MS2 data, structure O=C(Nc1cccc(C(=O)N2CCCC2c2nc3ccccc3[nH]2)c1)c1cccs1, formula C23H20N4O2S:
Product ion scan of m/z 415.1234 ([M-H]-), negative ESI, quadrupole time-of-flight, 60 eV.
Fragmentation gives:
- High, >30%: 157.077 [C10H9N2-]
- Mid, 5-30%: 82.997 [C4H3S-]; 169.076; 131.062 [C8H7N2-]; 167.062 [C11H7N2-]
- Low, <5%: 156.068; 130.053 [C8H6N2-]
Ion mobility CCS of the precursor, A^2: 199.4
